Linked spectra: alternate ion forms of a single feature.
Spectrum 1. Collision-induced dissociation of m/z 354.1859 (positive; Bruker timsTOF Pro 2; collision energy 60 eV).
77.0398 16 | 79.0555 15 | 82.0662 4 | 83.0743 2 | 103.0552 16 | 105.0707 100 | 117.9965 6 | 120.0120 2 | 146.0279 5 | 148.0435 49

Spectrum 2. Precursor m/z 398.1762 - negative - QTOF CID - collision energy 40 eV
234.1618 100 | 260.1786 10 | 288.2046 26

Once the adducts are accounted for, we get 353.1786 from 354.1859 as [M+H]+, 353.1780 from 398.1762 as [M+HCOO]-.
Formula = C17H27N3O3S
Fragments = from the [M+HCOO]- precursor, 234.1618 C13H20N3O-
Smiles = CCN(C)Cc1cccc(CNC(=O)CN2CCS(=O)(=O)CC2)c1
